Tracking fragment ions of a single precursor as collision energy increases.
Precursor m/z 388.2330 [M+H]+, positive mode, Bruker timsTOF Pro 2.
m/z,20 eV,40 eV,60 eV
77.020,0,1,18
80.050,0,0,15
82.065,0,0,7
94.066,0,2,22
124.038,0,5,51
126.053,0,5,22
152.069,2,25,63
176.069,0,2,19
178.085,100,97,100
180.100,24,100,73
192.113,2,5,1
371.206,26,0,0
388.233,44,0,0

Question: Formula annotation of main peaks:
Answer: 371.206 C18H26F3N4O+; 180.100 C8H13F3N+; 178.085 C8H11F3N+; 176.069 C8H9F3N+; 152.069 C6H9F3N+; 126.053 C4H7F3N+; 124.038 C4H5F3N+; 80.050 C5H6N+
Question: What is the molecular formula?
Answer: C18H28F3N5O
Question: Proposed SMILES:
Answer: CCn1cc(C2NC(=O)CCC2NC2CCN(CCC(F)(F)F)CC2)cn1
